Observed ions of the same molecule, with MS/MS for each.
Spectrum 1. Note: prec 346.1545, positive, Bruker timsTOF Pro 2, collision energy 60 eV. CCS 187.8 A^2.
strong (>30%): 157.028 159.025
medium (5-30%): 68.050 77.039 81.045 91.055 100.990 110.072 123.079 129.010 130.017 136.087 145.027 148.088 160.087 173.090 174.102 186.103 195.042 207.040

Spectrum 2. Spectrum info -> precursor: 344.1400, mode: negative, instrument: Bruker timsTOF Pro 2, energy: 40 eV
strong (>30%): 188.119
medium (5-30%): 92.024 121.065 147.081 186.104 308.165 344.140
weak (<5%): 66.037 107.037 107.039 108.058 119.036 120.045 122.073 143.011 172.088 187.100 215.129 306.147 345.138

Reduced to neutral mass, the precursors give 345.1472 from 346.1545 as [M+H]+; 345.1473 from 344.1400 as [M-H]-.
1. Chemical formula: C16H20ClN7
2. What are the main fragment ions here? from the [M+H]+ precursor, 186.103 C11H12N3+, 174.102 C10H12N3+, 160.087 C9H10N3+, 157.028 C5H6ClN4+, 123.079 C6H9N3+
3. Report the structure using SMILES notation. Nc1ncnc(N2CC(c3nc(C4CC4)n[nH]3)C(C3CC3)C2)c1Cl
4. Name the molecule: 5-chloro-6-[(3R,4R)-3-cyclopropyl-4-(3-cyclopropyl-1H-1,2,4-triazol-5-yl)pyrrolidin-1-yl]pyrimidin-4-amine
